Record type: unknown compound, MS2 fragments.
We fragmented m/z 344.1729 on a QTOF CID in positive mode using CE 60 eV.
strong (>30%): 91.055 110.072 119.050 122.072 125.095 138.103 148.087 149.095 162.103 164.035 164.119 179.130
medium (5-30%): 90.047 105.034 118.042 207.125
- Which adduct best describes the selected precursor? [M+H]+
- Based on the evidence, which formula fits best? C17H21N5O3
- Structure, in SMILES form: Cc1cccc([N+](=O)[O-])c1C(=O)NC1CCc2nnc(C(C)C)n2C1
